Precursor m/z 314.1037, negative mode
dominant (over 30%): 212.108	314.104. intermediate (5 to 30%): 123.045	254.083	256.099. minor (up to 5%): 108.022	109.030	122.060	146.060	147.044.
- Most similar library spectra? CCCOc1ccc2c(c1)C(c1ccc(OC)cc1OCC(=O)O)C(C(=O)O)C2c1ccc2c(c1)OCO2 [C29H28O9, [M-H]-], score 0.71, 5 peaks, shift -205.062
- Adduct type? [M-H]-
- Candidate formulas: C9H19ClFN5O4 (+0.1 ppm), C17H17NO5 (+1.0 ppm), C12H18ClN5O3 (+3.7 ppm); 47 CHNOPSFCl formulas within 10 ppm
- What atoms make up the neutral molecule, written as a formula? C17H17NO5
- Which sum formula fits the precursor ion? C17H16NO5-
- Groups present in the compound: carboxylic acid, amide, methoxy, benzene ring
- Top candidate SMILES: COc1cccc(OCC(=O)NCc2cccc(C(=O)O)c2)c1
- Compound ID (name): 3-{[2-(3-methoxyphenoxy)acetamido]methyl}benzoic acid
- Instrument: Bruker timsTOF Pro 2
- Energy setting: 20 eV
- CCS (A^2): 173.4
